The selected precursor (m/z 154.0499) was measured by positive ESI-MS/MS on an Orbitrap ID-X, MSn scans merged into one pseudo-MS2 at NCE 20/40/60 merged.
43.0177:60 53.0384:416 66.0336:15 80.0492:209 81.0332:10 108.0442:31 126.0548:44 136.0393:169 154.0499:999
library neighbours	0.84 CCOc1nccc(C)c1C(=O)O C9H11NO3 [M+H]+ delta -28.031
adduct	[M+H]+
formula	C7H7NO3
fragments	136.0393 C7H6NO2+; 126.0548 C6H8NO2+; 80.0492 C5H6N+
neutral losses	H2O (water) to 136.0393, CO (carbon monoxide) to 126.0548
name	2-Hydroxy-6-methylnicotinic acid
smiles	Cc1ccc(C(=O)O)c(=O)[nH]1
